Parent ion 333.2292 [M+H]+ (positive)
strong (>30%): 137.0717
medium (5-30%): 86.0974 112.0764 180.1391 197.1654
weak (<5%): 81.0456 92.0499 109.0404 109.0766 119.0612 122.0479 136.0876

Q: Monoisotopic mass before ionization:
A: 332.2212
Q: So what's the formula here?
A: C18H28N4O2
Q: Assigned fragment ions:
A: 197.1654 C11H21N2O+; 137.0717 C7H9N2O+; 86.0974 C5H12N+
Q: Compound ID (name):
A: N-[(1S,3R)-3-(piperidine-1-carbonyl)cyclopentyl]-5-(propan-2-yl)-1H-pyrazole-4-carboxamide
Q: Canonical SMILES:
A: CC(C)c1[nH]ncc1C(=O)NC1CCC(C(=O)N2CCCCC2)C1
Q: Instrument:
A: Bruker timsTOF Pro 2
Q: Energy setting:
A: 40 eV
Q: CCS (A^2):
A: 187.0
